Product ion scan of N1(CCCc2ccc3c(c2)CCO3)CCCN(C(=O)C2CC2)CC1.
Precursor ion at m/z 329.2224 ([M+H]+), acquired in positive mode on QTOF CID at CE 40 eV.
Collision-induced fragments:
98.0602 114 C5H8NO+
126.0923 912 C7H12NO+
133.0652 999 C9H9O+
152.1077 218 C9H14NO+
159.0811 129 C11H11O+
218.1548 107 C14H20NO+
261.1972 838 C16H25N2O+
286.1814 604 C18H24NO2+
